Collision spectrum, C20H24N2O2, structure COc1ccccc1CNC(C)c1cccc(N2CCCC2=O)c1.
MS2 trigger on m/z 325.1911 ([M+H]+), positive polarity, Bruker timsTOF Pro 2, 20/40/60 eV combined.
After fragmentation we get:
m_z <- c(91.0546, 93.0702, 117.0574, 118.0655, 120.0809, 121.0653, 130.0655, 131.0723, 132.0813, 138.0918, 144.0813, 145.0877, 170.0972, 188.1077, 308.1650, 325.1922)
h <- c(50, 5, 3, 5, 6, 75, 5, 3, 10, 9, 5, 3, 19, 100, 3, 13)
assignment <- c("C7H7+", "C7H9+", "C8H7N+", "C8H8N+", "C8H10N+", "C8H9O+", "C9H8N+", "C9H9N+", "C9H10N+", "C8H12NO+", "C10H10N+", "C10H11N+", "C12H12N+", "C12H14NO+", "C20H22NO2+", "C20H25N2O2+")
